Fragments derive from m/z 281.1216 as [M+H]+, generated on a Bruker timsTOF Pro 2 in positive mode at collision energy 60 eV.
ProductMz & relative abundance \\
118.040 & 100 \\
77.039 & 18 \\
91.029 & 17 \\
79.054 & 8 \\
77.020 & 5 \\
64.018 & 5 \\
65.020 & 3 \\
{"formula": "C13H14F2N4O", "fragments": "118.040 C6H4N3+, 79.054 C6H7+, 77.039 C6H5+", "rdbe": "8", "groups": "amide, pyrimidine", "smiles": "CC1(C)C(CNC(=O)c2ncnc3[nH]ccc23)C1(F)F"}
